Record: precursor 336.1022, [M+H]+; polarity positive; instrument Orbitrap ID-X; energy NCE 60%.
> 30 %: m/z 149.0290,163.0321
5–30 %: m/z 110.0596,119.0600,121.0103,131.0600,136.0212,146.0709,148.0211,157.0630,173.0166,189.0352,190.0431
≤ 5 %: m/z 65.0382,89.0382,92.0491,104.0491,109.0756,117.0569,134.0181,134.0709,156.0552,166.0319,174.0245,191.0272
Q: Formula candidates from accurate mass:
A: C16H13N7S (-1.2 ppm), C15H17N3O4S (+2.8 ppm), C14H19ClFNO5 (+4.0 ppm), C13H14FN7OS (-4.6 ppm); 39 CHNOPSFCl formulas within 5 ppm
Q: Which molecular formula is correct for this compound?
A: C16H13N7S
Q: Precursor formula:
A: C16H14N7S+
Q: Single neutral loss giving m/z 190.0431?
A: C7H6N4
Q: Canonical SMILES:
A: Cc1cccnc1Nc1nc(-c2cccc(-n3cnnn3)c2)cs1
